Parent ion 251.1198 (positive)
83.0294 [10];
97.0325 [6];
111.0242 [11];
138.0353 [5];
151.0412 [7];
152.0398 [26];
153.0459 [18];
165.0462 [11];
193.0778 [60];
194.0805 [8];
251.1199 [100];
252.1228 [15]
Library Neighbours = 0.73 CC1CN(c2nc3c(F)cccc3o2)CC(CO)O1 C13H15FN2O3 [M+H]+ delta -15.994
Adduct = [M+H]+
Candidate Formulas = C15H19ClO (+0.3 ppm), C6H15FN8S (+0.3 ppm), C14H19O2P (+1.0 ppm), C10H16F2N2O3 (-1.5 ppm), C13H15FN2O2 (+3.1 ppm); 12 CHNOPSFCl formulas within 10 ppm
Formula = C13H15FN2O2
Smiles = CC1CN(c2nc3cc(F)ccc3o2)C(C)CO1
Name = 2-(2,5-dimethylmorpholin-4-yl)-5-fluoro-1,3-benzoxazole
Instrument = Bruker timsTOF Pro 2
Collision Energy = 20/40/60 eV combined
Ccs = 154.8
